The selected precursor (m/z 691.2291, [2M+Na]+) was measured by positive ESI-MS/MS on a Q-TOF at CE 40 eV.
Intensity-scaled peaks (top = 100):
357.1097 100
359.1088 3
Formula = C16H19ClN4O2
Precursor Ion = C32H38Cl2N8NaO4+
Rdbe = 9
